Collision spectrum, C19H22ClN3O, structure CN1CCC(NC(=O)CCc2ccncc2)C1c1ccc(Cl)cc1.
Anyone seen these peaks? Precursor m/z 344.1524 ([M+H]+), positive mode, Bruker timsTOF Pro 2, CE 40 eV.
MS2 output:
[101.0705, 0.24] / [106.0657, 1.00] "C7H8N+" / [127.0549, 0.06] "C10H7+" / [128.0620, 0.07] "C10H8+" / [134.0598, 0.15] "C8H8NO+" / [159.1032, 0.13] "C11H13N+" / [163.0306, 0.06] "C10H8Cl+" / [164.0248, 0.07] / [165.1005, 0.07] "C9H13N2O+" / [168.0579, 0.13] "C9H11ClN+" / [194.0724, 0.38] "C11H13ClN+" / [205.0533, 0.15] "C11H10ClN2+" / [247.0692, 0.07] / [261.0788, 0.07] / [303.1131, 0.05] "C16H18ClN3O+"
